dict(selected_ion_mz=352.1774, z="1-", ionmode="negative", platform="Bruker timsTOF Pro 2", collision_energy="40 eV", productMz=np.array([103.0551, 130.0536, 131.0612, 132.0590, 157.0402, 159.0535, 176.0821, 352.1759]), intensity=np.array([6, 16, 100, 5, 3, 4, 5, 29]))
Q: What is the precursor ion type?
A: [M-H]-
Q: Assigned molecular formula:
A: C19H23N5O2
Q: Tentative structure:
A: Cc1nn(C)c(C)c1C1OCCC1NC(=O)Cc1ccc2[nH]ncc2c1
